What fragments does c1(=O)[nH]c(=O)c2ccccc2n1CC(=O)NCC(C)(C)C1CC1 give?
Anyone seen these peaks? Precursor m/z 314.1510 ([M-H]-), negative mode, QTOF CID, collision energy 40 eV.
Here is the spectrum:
# m/z (Th) | norm. int. | ion
314.151 | 57 | C17H20N3O3-
296.142 | 314 | C17H18N3O2-
271.146 | 35 | 
270.158 | 20 | 
243.151 | 38 | 
201.030 | 158 | C10H5N2O3-
175.051 | 740 | C9H7N2O2-
173.036 | 66 | C9H5N2O2-
161.035 | 999 | C8H5N2O2-
147.056 | 201 | C8H7N2O-
145.041 | 269 | C8H5N2O-
137.109 | 24 | 
132.045 | 284 | 
131.037 | 47 | 
77.039 | 37 | C6H5-
Ion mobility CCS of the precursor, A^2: 174.9
